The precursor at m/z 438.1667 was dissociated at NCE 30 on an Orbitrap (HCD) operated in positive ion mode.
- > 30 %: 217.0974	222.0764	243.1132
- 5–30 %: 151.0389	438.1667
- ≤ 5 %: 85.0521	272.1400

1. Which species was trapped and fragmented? [M+H]+
2. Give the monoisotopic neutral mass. 437.1587
3. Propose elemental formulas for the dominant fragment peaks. 243.1132 C14H15N2O2+; 222.0764 C11H12NO4+; 217.0974 C12H13N2O2+; 151.0389 C8H7O3+
4. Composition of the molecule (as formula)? C23H23N3O6
5. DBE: 14
6. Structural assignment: CCOc1ccc(-c2ccc(=O)n(CCNC(=O)COc3ccc4c(c3)OCO4)n2)cc1
